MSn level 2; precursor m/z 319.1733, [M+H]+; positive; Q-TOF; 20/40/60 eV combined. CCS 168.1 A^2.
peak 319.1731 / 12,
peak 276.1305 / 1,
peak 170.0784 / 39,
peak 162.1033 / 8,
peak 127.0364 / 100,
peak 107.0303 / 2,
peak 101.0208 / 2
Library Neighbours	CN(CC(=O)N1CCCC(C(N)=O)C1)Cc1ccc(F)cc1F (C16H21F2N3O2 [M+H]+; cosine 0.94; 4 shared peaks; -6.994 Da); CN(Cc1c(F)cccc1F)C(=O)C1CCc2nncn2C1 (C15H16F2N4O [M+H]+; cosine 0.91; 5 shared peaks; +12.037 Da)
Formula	C17H20F2N4
Smiles	CN(Cc1ccc(F)c(F)c1)Cc1nnc(C2CC2)n1C1CC1
Name	[(4,5-dicyclopropyl-4H-1,2,4-triazol-3-yl)methyl][(3,4-difluorophenyl)methyl]methylamine
